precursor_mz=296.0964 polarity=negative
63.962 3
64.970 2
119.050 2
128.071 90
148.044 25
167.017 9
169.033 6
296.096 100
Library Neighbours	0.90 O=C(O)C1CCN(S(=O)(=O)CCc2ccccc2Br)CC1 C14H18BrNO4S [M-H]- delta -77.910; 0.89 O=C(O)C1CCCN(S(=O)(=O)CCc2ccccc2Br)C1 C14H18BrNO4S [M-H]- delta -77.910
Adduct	[M-H]-
Formula	C14H19NO4S
Precursor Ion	C14H18NO4S-
Fragments	167.017 C8H7O2S-; 148.044 C5H10NO2S-; 128.071 C6H10NO2-
Smiles	O=C(O)C1CCN(S(=O)(=O)CCc2ccccc2)CC1
Name	1-(2-phenylethanesulfonyl)piperidine-4-carboxylic acid
Instrument	Bruker timsTOF Pro 2
Collision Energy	stepped 20/40/60 eV
Ccs	179.5
